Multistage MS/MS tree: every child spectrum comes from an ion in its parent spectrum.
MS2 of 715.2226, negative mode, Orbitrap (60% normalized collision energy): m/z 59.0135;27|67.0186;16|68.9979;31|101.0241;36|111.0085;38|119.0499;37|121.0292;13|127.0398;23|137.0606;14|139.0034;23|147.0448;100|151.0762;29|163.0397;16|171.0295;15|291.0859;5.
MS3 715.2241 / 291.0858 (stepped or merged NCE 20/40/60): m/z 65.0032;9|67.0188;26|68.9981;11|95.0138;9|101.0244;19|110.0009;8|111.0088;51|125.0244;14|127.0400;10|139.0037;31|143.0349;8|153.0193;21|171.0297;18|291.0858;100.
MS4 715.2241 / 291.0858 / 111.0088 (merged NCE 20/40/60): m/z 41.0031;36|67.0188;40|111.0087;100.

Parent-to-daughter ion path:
C35H39O16-, minus C20H24O10 gives C15H15O6-, minus C10H12O3 gives C5H3O3-
The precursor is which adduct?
[M+HCOO]-
Molecular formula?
C34H38O14
Molecule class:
Terpene glycosides
Output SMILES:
C1(OC2OC=C(C(=O)OC)C(CC(=O)OCCc3ccc(O)cc3)C2=CCOC(=O)C=Cc2ccccc2)OC(CO)C(O)C(O)C1O
